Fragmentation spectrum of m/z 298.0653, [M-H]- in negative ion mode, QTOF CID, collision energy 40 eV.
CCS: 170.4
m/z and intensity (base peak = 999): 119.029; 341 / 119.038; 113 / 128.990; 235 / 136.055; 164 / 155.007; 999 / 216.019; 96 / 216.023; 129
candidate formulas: C14H15ClFNO3 (+0.4 ppm), C15H10F5N (-2.6 ppm), C16H14NO3P (+4.8 ppm); 48 CHNOPSFCl formulas within 10 ppm
formula: C14H15ClFNO3
precursor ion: C14H14ClFNO3-
fragments: 216.023 C9H8ClFNO2-, 155.007 C8H5ClF-, 128.990 C6H3ClF-, 119.029 C8H4F-
smiles: C=CCCC(=O)NC(CC(=O)O)c1ccc(Cl)c(F)c1
name: 3-(4-chloro-3-fluorophenyl)-3-(pent-4-enamido)propanoic acid
